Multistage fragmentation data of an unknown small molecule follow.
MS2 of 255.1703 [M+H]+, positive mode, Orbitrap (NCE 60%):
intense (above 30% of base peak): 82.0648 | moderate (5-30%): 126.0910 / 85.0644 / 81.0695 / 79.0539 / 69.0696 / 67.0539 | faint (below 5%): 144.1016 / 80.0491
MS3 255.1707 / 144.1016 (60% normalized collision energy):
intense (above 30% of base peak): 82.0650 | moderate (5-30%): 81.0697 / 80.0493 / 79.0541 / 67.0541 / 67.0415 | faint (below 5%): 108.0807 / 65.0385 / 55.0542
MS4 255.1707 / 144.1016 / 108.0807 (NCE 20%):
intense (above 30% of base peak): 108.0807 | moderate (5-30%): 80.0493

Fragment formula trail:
C13H23N2O3+, minus C6H9NO gives C7H14NO2+, minus H4O2 gives C7H10N+
Formula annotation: C13H22N2O3
Proposed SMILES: O=C(O)CCC1CCN(C(=O)NC2CCCC2)C1
